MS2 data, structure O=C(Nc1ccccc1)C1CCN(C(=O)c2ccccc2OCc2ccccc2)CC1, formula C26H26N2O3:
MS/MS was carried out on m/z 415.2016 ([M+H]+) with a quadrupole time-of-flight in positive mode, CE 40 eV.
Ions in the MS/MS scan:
84.081 [17.0](C5H10N+) 91.055 [100.0](C7H7+) 112.077 [20.5](C6H10NO+)
121.029 [19.5](C7H5O2+) 133.029 [2.7](C8H5O2+) 205.134 [5.0](C12H17N2O+)
211.076 [13.8](C14H11O2+) 277.171 [2.1] 295.181 [2.3](C19H23N2O+)
CCS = 202.9
